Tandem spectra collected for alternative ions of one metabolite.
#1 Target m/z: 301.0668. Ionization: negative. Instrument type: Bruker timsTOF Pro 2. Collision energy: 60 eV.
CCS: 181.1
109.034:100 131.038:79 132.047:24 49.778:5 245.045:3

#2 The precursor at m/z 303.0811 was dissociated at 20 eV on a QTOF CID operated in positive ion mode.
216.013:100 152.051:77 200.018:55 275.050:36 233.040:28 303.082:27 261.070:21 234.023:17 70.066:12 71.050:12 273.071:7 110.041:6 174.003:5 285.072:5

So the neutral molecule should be 302.0741 from 301.0668 as [M-H]-, 302.0738 from 303.0811 as [M+H]+.
Proposed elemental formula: C12H15FN2O4S
Assigned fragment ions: from the [M-H]- precursor, 131.038 C8H5NO-
Predicted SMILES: CC(=O)Nc1cc(S(=O)(=O)NC2CCOC2)ccc1F
